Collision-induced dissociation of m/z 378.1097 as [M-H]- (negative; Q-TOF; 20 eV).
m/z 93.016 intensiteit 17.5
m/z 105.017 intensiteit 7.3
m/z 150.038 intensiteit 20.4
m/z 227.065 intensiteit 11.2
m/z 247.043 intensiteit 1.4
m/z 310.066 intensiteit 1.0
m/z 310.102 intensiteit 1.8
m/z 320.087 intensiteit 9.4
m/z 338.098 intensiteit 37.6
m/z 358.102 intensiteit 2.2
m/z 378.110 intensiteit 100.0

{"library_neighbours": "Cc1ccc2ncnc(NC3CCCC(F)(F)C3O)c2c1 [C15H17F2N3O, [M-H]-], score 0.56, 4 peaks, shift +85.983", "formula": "C18H19F2N3O2S", "fragments": "338.098 C18H16N3O2S-, 227.065 C13H11N2S-, 150.038 C5H6F2NO2-, 105.017 C4H3F2O-, 93.016 C3H3F2O-", "smiles": "Cc1nn(Cc2ccccc2)c2sc(C(=O)NCCC(O)C(F)F)cc12"}
